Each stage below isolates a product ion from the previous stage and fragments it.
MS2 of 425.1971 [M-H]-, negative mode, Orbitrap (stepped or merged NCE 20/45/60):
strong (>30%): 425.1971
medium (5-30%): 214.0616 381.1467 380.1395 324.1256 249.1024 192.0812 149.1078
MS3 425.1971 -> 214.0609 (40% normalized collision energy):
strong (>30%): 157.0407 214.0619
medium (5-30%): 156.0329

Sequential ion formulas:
C26H25N4O2- -(C15H17N)-> C11H8N3O2-
1. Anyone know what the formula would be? C26H26N4O2
2. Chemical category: Indoles and derivatives / Indolecarboxylic acids and derivatives
3. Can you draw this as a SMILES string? CNC(=O)c1ccc2c(C(=Nc3cccc(CN(C)C)c3)c3ccccc3)c(O)[nH]c2c1
4. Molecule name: MEK inhibitor
